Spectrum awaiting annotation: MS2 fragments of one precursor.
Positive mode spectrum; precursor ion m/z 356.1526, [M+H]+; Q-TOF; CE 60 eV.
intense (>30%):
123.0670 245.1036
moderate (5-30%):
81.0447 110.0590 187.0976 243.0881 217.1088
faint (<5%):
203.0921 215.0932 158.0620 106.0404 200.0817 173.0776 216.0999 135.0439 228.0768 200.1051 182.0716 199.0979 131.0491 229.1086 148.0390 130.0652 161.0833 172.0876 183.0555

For [M+H]+ the neutral molecule weighs 356.1526 - 1.0073 = 355.1453.
formula_candidates=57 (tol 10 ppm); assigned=C18H18FN5O2; error=+2.5 ppm; rdbe=12
Main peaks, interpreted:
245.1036 C12H13N4O2+, loss of C6H6FN
243.0881 C12H11N4O2+, loss of C6H8FN
217.1088 C11H13N4O+, loss of C7H6FNO
215.0932 C11H11N4O+, loss of C7H8FNO
203.0921 C10H11N4O+, loss of C8H8FNO
187.0976 C10H11N4+, loss of C8H8FNO2
123.0670 C5H7N4+, loss of C13H12FNO2
110.0590 C6H8NO+, loss of C12H11FN4O
106.0404 C5H4N3+, loss of C13H15FN2O2
Final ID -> COc1cc(Cc2cnc(N)nc2N)ccc1OCc1cccnc1F | C18H18FN5O2
Other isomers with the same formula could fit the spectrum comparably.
